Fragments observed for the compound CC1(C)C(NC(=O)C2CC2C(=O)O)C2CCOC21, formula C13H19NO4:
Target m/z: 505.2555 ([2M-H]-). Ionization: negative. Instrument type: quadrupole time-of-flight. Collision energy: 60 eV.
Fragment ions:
<mz>178.124 252.123 138.092 208.137 71.050 84.044 124.076 152.072</mz>
<I>1.00 0.54 0.32 0.26 0.15 0.08 0.08 0.03</I>
